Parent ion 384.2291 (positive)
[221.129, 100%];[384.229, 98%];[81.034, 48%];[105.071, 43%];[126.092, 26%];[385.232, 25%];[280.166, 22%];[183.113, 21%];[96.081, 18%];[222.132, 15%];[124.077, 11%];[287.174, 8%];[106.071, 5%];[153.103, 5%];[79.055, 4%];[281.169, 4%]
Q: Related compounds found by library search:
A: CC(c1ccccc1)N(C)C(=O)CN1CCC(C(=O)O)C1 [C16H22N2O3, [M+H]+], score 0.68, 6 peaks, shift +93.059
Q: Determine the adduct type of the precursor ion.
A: [M+H]+
Q: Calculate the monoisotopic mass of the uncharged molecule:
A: 383.2209
Q: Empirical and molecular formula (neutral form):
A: C22H29N3O3
Q: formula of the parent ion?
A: C22H30N3O3+
Q: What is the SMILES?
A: CC(c1ccccc1)N(C)C(=O)CN1CCC(C(=O)NCc2ccco2)CC1
Q: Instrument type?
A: Bruker timsTOF Pro 2
Q: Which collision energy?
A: stepped 20/40/60 eV
Q: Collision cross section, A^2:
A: 202.2
